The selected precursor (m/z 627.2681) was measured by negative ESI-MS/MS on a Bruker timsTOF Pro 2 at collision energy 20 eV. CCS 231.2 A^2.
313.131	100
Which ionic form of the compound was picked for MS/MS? [2M-H]-
Exact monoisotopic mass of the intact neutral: 314.1379
Molecular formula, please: C16H18N4O3
